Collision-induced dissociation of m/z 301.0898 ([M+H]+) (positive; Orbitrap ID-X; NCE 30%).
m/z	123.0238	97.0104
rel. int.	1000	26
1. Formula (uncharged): C15H10F2N4O
2. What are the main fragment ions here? 123.0238 C7H4FO+
3. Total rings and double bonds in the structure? 12
4. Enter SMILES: Nc1nc(-c2ccc(F)cc2)nn1C(=O)c1ccc(F)cc1
